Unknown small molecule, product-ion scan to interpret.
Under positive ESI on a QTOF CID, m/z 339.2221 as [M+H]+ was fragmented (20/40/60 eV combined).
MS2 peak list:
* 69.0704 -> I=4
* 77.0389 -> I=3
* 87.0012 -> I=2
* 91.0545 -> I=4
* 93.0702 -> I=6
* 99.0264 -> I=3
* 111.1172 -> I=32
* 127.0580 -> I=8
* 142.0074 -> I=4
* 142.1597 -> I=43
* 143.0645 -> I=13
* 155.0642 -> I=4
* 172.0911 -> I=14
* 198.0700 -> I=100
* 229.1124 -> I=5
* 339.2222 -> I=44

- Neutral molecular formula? C17H30N4OS
- What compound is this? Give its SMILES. CC(C1CCCCC1)N(C)C(=O)NCc1nnc(C(C)(C)C)s1
